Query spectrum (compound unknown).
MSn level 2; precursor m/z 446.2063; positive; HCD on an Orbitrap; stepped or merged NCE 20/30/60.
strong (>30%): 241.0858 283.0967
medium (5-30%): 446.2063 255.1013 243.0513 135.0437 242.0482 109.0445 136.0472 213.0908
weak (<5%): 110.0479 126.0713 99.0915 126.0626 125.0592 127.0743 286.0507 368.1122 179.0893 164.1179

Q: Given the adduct [M+H]+, what is the neutral mass? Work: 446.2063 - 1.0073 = 445.1990 Da.
Of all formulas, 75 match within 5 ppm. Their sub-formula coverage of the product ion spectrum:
C20H28N7O3P -0.2 ppm, 61%
C19H24FN9O3 +0.9 ppm, 64%
C24H29F2N3OS -2.1 ppm, 82%
C26H27N3O4 -2.5 ppm, 88%
The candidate C26H27N3O4 wins on explained fragment intensity; error -2.5 ppm, RDBE 15.
Assigned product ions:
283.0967 C17H15O4+, loss of C9H13N3
255.1013 C16H15O3+, loss of C10H13N3O
241.0858 C15H13O3+, loss of C11H15N3O
213.0908 C14H13O2+, loss of C12H15N3O2
110.0479 C5H6N2O+, loss of C21H22NO3
Structure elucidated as Cc1oc2cc3oc(=O)c(CCC(=O)N4CCN(c5ccccn5)CC4)c(C)c3cc2c1C; its formula is C26H27N3O4.
What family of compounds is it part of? Coumarins and derivatives
